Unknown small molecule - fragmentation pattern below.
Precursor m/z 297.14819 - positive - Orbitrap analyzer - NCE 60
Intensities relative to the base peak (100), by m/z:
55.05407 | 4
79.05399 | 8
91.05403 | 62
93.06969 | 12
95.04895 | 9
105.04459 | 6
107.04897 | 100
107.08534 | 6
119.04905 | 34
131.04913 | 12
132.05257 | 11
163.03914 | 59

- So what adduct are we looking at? [M+H-H2O]+
- Neutral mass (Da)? 314.1518
- Precursor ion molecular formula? C19H21O3+
- Suggest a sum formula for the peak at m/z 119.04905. C8H7O+
- Formula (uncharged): C19H22O4
- Rings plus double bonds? 9
- What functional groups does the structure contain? alcohol, benzene ring
- What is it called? Anisocoumarin h
- Structure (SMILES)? CC(C)=CC(O)CC(C)=CCOc1ccc2ccc(=O)oc2c1
